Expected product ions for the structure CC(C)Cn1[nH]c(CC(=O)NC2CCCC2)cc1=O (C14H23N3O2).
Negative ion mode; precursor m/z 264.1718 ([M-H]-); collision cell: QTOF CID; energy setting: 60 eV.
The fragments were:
-----
1) 153.1033 : 5 = C8H13N2O-
2) 109.0402 : 81 = C5H5N2O-
3) 97.0412 : 13 = C4H5N2O-
4) 96.0324 : 100 = C4H4N2O-
-----
